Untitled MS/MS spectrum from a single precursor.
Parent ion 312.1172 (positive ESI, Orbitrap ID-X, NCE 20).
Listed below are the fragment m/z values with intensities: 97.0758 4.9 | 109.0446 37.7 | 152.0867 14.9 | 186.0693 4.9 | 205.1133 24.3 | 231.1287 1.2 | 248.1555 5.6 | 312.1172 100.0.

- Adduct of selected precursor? [M+H]+
- Anyone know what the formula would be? C14H18FN3O2S
- Translate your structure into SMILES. Cc1cc(C)n(CCNS(=O)(=O)Cc2cccc(F)c2)n1
